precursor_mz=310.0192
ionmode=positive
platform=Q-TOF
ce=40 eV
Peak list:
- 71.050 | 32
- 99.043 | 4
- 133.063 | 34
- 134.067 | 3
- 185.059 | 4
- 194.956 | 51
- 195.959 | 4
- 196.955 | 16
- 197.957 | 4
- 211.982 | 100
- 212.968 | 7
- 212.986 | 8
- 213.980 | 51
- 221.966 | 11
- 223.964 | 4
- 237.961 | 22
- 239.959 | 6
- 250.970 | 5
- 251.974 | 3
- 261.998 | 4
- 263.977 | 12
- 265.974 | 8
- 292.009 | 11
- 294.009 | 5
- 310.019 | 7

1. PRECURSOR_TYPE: [M+H]+
2. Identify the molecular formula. C12H12BrN3O2
3. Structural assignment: c1cc2c(Br)c(NC(=O)C3CCCO3)ncc2[nH]1
